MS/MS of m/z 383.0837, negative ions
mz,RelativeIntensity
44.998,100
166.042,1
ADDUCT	[M+HCOO]-
CANDIDATE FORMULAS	C16H19ClN2O2S (-0.2 ppm), C24H15Cl (-2.2 ppm), C13H14N4O7 (-2.2 ppm), C11H20Cl2N6S (+2.3 ppm); 51 CHNOPSFCl formulas within 5 ppm
FORMULA	C16H19ClN2O2S
SMILES	COC(C)(CNC(=O)NCc1cccs1)c1cccc(Cl)c1
INSTRUMENT	Orbitrap ID-X
COLLISION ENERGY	20% (normalized)
